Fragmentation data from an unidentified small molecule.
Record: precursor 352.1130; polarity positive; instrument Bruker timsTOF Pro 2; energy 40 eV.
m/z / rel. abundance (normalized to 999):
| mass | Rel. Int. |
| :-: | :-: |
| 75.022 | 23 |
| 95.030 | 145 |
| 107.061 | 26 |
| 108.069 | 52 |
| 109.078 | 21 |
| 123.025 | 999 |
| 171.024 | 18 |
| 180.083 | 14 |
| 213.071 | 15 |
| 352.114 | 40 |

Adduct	[M+H]+
Neutral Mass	351.1053
Precursor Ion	C16H19FN3O3S+
Formula	C16H18FN3O3S
Rdbe	9
Smiles	Cn1cc(C2CS(=O)(=O)CCCN2C(=O)c2cccc(F)c2)cn1
Name	4-(3-fluorobenzoyl)-3-(1-methyl-1H-pyrazol-4-yl)-1lambda6,4-thiazepane-1,1-dione
